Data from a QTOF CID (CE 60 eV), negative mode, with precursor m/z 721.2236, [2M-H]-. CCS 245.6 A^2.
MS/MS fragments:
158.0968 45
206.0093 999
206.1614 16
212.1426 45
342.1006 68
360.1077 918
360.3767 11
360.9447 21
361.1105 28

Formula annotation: C16H21F2NO4S
Enter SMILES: O=C(O)C1CCCCCCC1NS(=O)(=O)c1ccc(C(F)F)cc1
